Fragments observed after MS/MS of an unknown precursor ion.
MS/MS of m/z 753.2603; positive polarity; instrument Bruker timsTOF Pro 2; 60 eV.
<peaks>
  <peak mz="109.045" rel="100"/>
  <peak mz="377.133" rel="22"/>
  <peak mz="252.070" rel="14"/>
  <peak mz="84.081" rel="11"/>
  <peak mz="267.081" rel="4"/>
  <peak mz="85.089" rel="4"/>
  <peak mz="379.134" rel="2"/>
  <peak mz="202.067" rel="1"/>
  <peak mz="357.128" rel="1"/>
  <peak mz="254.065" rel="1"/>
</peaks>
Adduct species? [2M+H]+. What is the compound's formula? C19H21FN2O3S. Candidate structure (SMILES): O=C(NCc1ccc(F)cc1)c1cccc(S(=O)(=O)N2CCCCC2)c1.
